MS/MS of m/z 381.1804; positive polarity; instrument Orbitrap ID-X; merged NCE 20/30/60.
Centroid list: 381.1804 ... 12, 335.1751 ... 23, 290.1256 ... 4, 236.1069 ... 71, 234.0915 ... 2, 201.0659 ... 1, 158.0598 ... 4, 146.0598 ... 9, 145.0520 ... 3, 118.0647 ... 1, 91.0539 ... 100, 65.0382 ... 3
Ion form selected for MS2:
[M+H]+
Which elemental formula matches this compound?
C22H24N2O4
SMILES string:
CC(C)C(NC(=O)Cn1ccc2ccc(OCc3ccccc3)cc21)C(=O)O
